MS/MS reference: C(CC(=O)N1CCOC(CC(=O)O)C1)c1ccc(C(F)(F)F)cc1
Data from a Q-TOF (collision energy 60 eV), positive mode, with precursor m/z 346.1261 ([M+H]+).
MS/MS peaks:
mz: 82.0654, 85.0289, 86.0605, 128.0714, 133.0456, 153.0519, 159.0424, 173.0584
int: 5, 6, 29, 5, 100, 55, 16, 14
annotation: C5H8N+, C4H5O2+, C4H8NO+, C6H10NO2+, -, -, C8H6F3+, C9H8F3+
